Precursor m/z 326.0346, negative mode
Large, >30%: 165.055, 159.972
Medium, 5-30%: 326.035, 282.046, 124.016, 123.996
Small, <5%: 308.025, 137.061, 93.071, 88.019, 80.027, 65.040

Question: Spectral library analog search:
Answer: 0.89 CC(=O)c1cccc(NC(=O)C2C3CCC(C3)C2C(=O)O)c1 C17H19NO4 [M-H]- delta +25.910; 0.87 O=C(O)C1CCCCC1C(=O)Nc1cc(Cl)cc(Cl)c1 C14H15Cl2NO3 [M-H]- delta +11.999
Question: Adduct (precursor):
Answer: [M-H]-
Question: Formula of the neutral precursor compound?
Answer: C15H15Cl2NO3
Question: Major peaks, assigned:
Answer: 282.046 C14H14Cl2NO-, 165.055 C9H9O3-, 159.972 C6H4Cl2N-, 123.996 C6H3ClN-, 65.040 C5H5-
Question: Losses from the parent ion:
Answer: CO2 (carbon dioxide) to 282.046
Question: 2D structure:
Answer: O=C(O)C1C2CCC(C2)C1C(=O)Nc1ccc(Cl)c(Cl)c1
Question: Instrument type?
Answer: Orbitrap ID-X, MSn scans merged into one pseudo-MS2
Question: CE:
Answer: NCE 20/30/40/60 merged
